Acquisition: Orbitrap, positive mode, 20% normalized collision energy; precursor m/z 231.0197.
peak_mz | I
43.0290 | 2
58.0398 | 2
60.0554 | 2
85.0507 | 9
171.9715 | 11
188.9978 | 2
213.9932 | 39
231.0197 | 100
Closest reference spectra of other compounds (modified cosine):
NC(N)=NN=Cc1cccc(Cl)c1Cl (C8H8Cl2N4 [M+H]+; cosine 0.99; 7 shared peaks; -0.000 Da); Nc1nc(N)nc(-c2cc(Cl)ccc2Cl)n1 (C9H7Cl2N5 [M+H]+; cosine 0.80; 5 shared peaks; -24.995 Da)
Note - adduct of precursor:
[M+H]+
Write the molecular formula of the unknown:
C8H8Cl2N4
To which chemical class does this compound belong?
Benzenoids > Benzene and substituted derivatives > Halobenzenes
What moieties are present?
guanidine, benzene ring, aryl chloride
Compound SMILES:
NC(N)=NN=Cc1c(Cl)cccc1Cl
Compound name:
guanabenz
